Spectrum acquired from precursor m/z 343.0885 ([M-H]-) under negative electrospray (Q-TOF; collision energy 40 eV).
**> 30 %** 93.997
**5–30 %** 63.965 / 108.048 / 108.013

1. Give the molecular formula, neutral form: C15H21ClN2O3S
2. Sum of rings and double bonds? 6
3. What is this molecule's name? 1-[1-(2-chloro-4,5-dimethylbenzoyl)pyrrolidin-2-yl]-N-methylmethanesulfonamide
4. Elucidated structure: CNS(=O)(=O)CC1CCCN1C(=O)c1cc(C)c(C)cc1Cl
